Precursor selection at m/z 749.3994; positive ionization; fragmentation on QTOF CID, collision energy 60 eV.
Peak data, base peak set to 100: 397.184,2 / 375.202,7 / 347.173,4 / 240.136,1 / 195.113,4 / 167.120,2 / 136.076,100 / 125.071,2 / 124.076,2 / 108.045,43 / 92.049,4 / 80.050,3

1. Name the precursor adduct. [2M+H]+
2. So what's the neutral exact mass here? 374.1954
3. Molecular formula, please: C19H26N4O4
4. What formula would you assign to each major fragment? 195.113 C10H15N2O2+, 136.076 C8H10NO+, 108.045 C6H6NO+, 92.049 C6H6N+
5. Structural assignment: CCOc1ncccc1CNC(=O)CN1C(=O)NC2(CCCCC2C)C1=O
